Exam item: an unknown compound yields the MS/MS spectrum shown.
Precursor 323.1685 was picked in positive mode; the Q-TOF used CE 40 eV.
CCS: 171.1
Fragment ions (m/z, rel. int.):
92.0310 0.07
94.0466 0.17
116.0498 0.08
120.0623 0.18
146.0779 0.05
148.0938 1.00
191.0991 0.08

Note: [M+H]+ assumed; M = 323.1685 - 1.0073 = 322.1612 Da.
29 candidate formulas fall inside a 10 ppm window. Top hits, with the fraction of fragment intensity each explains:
C16H20F2N4O +2.2 ppm, 100%
C18H26O3S +3.0 ppm, 91%
C9H17F3N10 +7.0 ppm, 95%
Consensus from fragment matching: C16H20F2N4O (+2.2 ppm error, RDBE 8).
Breaking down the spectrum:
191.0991 C8H13F2N2O+, loss of C8H8N2
148.0938 C7H12F2N+, loss of C9H9N3O
120.0623 C5H8F2N+, loss of C11H13N3O
116.0498 C8H6N+, loss of C8H15F2N3O
94.0466 C3H6F2N+, loss of C13H15N3O
The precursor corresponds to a C16H20F2N4O species with structure N#Cc1cccc(CNC(=O)NC2CCN(CC(F)F)CC2)c1.
